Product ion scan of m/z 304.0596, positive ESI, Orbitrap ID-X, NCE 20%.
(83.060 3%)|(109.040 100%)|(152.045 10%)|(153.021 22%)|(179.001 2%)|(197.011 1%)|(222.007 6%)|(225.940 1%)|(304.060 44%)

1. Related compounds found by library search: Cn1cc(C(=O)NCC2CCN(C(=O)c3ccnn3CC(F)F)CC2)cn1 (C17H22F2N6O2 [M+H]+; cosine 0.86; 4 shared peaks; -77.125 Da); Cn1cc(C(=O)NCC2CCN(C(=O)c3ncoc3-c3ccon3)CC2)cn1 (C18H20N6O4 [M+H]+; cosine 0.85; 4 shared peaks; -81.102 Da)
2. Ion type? [M+H]+
3. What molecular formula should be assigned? C13H10ClN5O2
4. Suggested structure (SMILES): Cn1nccc1C(=O)Nc1nnc(-c2ccccc2Cl)o1
